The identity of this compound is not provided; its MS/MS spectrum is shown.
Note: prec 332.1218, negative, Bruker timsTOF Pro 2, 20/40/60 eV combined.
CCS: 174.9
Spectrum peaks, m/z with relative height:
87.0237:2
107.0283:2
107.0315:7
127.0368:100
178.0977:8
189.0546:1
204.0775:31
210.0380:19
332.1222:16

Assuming [M-H]-, what neutral mass results? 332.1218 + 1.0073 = 333.1291 Da.
Taking C17H17F2N3O2 from the 54 candidates at 10 ppm (+0.6 ppm error, RDBE 10).
Peak-by-peak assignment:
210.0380 C10H6F2NO2-, loss of C7H10N2
204.0775 C10H10N3O2-, loss of C7H6F2
178.0977 C9H12N3O-, loss of C8H4F2O
127.0368 C7H5F2-, loss of C10H11N3O2
Fragment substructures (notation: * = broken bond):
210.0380 *C(=O)CNC(=O)Cc1ccc(F)c(F)c1
204.0775 *C(=O)NCC(=O)N(C)Cc1ccncc1
178.0977 *NCC(=O)N(C)Cc1ccncc1
127.0368 *Cc1ccc(F)c(F)c1
Which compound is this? 2-(3,4-difluorophenyl)-N-({methyl[(pyridin-4-yl)methyl]carbamoyl}methyl)acetamide, C17H17F2N3O2, SMILES CN(Cc1ccncc1)C(=O)CNC(=O)Cc1ccc(F)c(F)c1.
